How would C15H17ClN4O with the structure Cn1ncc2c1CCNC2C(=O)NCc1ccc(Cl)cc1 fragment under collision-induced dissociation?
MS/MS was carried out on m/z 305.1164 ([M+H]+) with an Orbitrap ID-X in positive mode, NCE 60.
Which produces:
Large, > 30 % at m/z 136.087.
Medium, 5–30 % at m/z 109.076 / 125.015.
Small, ≤ 5 % at m/z 82.065.
